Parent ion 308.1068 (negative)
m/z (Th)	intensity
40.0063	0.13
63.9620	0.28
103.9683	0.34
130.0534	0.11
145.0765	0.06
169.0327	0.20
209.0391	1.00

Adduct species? [M-H]-
Enter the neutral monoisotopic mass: 309.1147
Which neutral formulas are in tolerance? C15H12FN7 (+0.8 ppm), C14H19N3O3S (-2.1 ppm), C8H18F3N3O6 (-2.2 ppm); 17 CHNOPSFCl formulas within 5 ppm
Based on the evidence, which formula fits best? C14H19N3O3S
What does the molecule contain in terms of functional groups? sulfonamide; benzene ring
Proposed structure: CCc1ccccc1S(=O)(=O)Nc1nnc(C(C)(C)C)o1
Which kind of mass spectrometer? Orbitrap ID-X
Collision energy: 60% (normalized)
